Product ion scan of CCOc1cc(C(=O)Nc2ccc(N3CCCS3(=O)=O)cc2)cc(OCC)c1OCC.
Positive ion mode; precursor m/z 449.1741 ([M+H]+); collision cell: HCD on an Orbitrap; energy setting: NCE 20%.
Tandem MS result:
peak	Peak m/z	INTENSITY
1	449.1769	100
2	183.1026	57
3	421.1463	34
4	211.1344	22
5	155.0709	17
6	135.0446	13
